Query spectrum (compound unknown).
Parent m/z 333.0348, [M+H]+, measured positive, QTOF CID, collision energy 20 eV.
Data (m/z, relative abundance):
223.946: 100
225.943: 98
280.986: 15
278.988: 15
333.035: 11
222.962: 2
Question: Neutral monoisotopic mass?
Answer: 332.0273
Question: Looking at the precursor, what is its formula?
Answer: C14H14BrN4O+
Question: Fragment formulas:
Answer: 278.988 C10H8BrN4O+, 223.946 C7H3BrN3O+
Question: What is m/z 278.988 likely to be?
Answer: C10H8BrN4O+
Question: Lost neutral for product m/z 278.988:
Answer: C4H6
Question: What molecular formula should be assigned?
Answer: C14H13BrN4O
Question: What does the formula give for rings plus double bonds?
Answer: 10
Question: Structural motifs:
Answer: amide; pyrazole; pyrimidine; aryl bromide; alkyne
Question: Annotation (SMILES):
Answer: O=C(c1cnn2cc(Br)cnc12)N(CC#C)CC1CC1
